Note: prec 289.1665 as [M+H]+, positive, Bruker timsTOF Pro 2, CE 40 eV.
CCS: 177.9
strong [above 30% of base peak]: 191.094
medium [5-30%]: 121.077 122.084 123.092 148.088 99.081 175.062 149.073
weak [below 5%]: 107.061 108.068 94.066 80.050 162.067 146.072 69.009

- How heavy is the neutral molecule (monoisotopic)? 288.1586
- What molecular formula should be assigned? C15H20N4O2
- Give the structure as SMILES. COC1(c2noc(-c3cncc(N(C)C)c3)n2)CCCC1
